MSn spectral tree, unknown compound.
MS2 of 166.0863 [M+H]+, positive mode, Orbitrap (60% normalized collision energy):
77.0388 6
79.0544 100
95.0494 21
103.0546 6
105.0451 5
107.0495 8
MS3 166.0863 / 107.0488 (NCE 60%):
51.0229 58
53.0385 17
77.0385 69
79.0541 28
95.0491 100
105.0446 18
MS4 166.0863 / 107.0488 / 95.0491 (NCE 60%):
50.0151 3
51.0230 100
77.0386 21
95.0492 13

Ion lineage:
C9H12NO2+, minus C2H5NO gives C7H7O+, minus C gives C6H7O+
FORMULA	C9H11NO2
SMILES	NC(CC(=O)O)c1ccccc1
